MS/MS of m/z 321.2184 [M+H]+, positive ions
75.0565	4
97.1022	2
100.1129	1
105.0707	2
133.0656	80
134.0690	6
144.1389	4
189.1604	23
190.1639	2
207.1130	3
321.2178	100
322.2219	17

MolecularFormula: C18H28N2O3. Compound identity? N-(3,4-dihydro-2H-1-benzopyran-4-yl)-2-[(1-hydroxy-4,4-dimethylpentan-3-yl)amino]acetamide. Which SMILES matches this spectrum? c1cccc2c1OCCC2NC(=O)CNC(CCO)C(C)(C)C. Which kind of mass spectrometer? Bruker timsTOF Pro 2. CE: 20 eV.
